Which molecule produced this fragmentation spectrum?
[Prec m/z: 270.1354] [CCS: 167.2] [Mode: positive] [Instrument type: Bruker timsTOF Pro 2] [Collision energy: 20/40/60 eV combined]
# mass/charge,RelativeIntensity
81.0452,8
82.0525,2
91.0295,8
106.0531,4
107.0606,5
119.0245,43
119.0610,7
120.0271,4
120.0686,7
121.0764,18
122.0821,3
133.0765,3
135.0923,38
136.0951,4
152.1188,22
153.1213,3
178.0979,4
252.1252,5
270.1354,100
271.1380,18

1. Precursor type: [M+H]+
2. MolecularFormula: C14H15N5O
3. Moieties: amide, nitrile, imidazole
4. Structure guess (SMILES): N#Cc1cc(C(=O)NCC2CCn3ccnc3C2)c[nH]1
